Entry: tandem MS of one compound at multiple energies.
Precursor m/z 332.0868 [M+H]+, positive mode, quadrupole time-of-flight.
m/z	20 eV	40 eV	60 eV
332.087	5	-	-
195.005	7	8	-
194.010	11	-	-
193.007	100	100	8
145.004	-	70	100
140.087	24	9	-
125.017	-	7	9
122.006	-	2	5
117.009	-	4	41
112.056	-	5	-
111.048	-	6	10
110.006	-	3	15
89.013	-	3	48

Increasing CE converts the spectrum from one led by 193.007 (C8H5N2O2S+) to one led by 145.004 (C7HN2O2+).
1. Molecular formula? C16H14FN3O2S
2. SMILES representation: CCN(C(=O)c1cc(C#N)c(SC)[nH]c1=O)c1ccc(F)cc1
